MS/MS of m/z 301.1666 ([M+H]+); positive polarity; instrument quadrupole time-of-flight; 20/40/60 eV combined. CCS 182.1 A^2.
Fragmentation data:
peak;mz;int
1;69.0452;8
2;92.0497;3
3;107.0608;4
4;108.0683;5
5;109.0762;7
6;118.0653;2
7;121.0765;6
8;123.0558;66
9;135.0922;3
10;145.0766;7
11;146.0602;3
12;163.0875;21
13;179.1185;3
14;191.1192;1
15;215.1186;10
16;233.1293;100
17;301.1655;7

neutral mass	300.1586
precursor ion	C16H21N4O2+
fragments	233.1293 C13H17N2O2+, 215.1186 C13H15N2O+, 163.0875 C9H11N2O+, 123.0558 C6H7N2O+, 69.0452 C3H5N2+
formula	C16H20N4O2
rdbe	9
groups	amide, benzene ring, pyrazole
smiles	CC(C)C(=O)Nc1ccc(NC(=O)CCn2cccn2)cc1
